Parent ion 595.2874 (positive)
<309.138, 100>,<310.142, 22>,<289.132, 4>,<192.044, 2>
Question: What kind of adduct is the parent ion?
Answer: [2M+Na]+
Question: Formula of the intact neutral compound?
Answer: C17H19FN2O
Question: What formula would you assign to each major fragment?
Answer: 309.138 C17H19FN2NaO+
Question: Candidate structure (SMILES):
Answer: O=C(c1ccc(-c2ccccc2)[nH]1)N1CCCC(CF)C1
Question: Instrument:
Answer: Bruker timsTOF Pro 2
Question: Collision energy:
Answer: 40 eV
Question: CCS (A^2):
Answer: 232.1
